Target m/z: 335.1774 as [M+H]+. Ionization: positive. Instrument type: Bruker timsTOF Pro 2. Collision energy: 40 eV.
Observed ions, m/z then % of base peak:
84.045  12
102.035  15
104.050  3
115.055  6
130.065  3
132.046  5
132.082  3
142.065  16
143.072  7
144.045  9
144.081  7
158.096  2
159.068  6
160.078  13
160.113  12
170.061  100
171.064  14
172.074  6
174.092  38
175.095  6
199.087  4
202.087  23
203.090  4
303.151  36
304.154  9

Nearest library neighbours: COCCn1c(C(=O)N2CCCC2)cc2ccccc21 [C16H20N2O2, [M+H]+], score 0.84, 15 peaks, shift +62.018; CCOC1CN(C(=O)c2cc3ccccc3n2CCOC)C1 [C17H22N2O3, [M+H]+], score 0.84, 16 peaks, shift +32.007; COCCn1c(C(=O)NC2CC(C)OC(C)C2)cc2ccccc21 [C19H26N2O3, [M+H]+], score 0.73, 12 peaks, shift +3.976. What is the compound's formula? C18H23FN2O3. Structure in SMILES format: COCCn1c(C(=O)N2CCCOC(CF)C2)cc2ccccc21.
